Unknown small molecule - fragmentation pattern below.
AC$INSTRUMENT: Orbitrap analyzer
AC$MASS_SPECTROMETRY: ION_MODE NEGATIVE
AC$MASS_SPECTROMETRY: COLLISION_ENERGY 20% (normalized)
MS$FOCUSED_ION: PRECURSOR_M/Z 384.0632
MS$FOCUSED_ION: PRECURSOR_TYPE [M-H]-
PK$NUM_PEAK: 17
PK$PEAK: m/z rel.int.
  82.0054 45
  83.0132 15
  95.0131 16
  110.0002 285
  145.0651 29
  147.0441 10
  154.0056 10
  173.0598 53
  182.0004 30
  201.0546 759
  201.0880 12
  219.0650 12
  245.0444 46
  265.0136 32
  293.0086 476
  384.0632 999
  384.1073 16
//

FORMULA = C20H16ClNO5
GROUPS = amide, methoxy, benzene ring, aryl chloride
SMILES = COc1ccc(Cl)cc1NC(=O)c1cc(=O)c(OCc2ccccc2)co1
